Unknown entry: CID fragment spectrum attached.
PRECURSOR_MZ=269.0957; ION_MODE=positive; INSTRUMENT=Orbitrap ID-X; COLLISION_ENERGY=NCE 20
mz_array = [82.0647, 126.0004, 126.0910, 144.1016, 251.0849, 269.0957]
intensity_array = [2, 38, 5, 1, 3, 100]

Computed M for [M+H]+: 269.0957 - 1.0073 = 268.0884
Filtering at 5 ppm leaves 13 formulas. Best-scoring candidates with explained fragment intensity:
C10H10F2N6O 0.0 ppm, 10%
C12H16N2O3S +1.0 ppm, 100%
C9H17FN2O4S -3.3 ppm, 22%
C7H17ClN6OS +4.2 ppm, 19%
C7H11F3N6O2 -4.2 ppm, 13%
The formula C12H16N2O3S best accounts for the observed fragments, at +1.0 ppm and RDBE 6.
Reading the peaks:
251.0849 C12H15N2O2S+, loss of water (H2O)
126.0910 C7H12NO+, loss of C5H5NO2S
126.0004 C5H4NOS+, loss of C7H13NO2
Correct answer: Cc1ncsc1C(=O)N1CCC(CC(=O)O)CC1 with formula C12H16N2O3S
